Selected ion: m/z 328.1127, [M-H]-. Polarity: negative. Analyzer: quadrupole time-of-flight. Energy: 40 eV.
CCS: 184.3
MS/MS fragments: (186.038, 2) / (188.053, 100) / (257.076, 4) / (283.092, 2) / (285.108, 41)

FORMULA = C17H19N3O2S
SMILES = c1cc(C)c(-c2cccc(NC(=O)C3CCCN3C(N)=O)c2)s1
NAME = (2S)-N2-[3-(3-methylthiophen-2-yl)phenyl]pyrrolidine-1,2-dicarboxamide
